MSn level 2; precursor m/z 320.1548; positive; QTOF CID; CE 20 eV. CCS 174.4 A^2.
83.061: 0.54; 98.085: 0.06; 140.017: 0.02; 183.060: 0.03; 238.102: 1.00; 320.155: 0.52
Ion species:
[M+H]+
Mass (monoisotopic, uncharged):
319.1467
What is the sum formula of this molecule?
C15H21N5OS
Assign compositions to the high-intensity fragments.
238.102 C11H16N3OS+, 98.085 C5H10N2+, 83.061 C4H7N2+
Product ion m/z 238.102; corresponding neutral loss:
C4H6N2
Putative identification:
4-(2-ethyl-1,3-thiazole-5-carbonyl)-1-methyl-2-(1-methyl-1H-imidazol-2-yl)piperazine
Output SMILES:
CCc1ncc(C(=O)N2CCN(C)C(c3nccn3C)C2)s1
